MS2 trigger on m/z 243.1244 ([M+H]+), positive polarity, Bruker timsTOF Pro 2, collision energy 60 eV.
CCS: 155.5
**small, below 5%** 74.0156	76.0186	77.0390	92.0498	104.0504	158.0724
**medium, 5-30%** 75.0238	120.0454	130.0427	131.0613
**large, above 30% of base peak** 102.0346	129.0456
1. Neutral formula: C13H14N4O
2. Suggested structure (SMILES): O=C(CNc1cnc2ccccc2n1)NC1CC1
